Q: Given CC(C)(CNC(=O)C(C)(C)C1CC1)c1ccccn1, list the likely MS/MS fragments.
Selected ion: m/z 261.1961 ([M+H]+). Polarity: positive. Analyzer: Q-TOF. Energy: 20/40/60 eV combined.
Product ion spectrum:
83.086 162 C6H11+
92.050 68 C6H6N+
93.058 130 C6H7N+
106.066 87 C7H8N+
118.066 164 C8H8N+
119.073 84 C8H9N+
120.081 46 C8H10N+
121.089 48 C8H11N+
134.097 743 C9H12N+
151.123 33 C9H15N2+
177.103 641 C10H13N2O+
261.196 999 C16H25N2O+
